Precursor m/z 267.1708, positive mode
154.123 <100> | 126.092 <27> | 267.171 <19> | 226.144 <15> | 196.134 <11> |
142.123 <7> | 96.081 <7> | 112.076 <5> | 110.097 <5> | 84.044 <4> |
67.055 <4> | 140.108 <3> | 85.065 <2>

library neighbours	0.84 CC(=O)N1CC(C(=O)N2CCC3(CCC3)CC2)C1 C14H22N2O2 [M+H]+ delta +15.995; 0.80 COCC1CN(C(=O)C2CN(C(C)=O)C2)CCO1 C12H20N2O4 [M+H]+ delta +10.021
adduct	[M+H]+
candidate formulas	C7H22N8OS (-0.8 ppm), C14H22N2O3 (+1.8 ppm), C9H23ClN6O (+5.0 ppm), C14H25ClF2 (+8.4 ppm), C14H22F4 (-8.4 ppm); 12 CHNOPSFCl formulas within 10 ppm
formula	C14H22N2O3
fragments	196.134 C11H18NO2+; 154.123 C9H16NO+; 142.123 C8H16NO+; 126.092 C7H12NO+; 112.076 C6H10NO+; 110.097 C7H12N+; 96.081 C6H10N+; 84.044 C4H6NO+
smiles	CC(=O)N1CC(C(=O)N2CCCOC3CCCC32)C1
name	1-{3-[(5aR,8aR)-octahydro-2H-cyclopenta[b][1,4]oxazepine-5-carbonyl]azetidin-1-yl}ethan-1-one
instrument	Bruker timsTOF Pro 2
collision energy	20/40/60 eV combined
ccs	168.3
